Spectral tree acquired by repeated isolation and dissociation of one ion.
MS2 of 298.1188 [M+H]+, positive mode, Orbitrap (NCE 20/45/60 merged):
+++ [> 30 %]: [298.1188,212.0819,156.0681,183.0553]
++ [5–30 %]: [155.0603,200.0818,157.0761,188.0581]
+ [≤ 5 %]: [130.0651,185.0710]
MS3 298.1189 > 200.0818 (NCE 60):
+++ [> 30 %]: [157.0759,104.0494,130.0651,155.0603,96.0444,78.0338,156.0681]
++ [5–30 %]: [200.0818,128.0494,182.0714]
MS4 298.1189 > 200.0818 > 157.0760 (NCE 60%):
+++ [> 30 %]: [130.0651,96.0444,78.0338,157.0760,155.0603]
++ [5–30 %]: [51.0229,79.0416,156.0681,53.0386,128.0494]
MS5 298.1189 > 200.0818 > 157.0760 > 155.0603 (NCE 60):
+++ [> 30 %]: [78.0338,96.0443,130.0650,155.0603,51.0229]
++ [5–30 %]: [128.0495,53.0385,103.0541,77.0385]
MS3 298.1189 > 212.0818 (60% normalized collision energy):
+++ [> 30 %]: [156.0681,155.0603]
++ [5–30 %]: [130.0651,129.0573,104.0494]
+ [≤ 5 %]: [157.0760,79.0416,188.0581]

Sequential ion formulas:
C16H16N3O3+ -(C5H6O2)-> C11H10N3O+ -(CHNO)-> C10H9N2+ -(H2)-> C10H7N2+
C16H16N3O3+ -(C4H6O2)-> C12H10N3O+
1. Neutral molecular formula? C16H15N3O3
2. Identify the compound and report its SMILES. O=C(NCC1(C(=O)O)CC1)c1ccc(-c2ccccn2)nc1
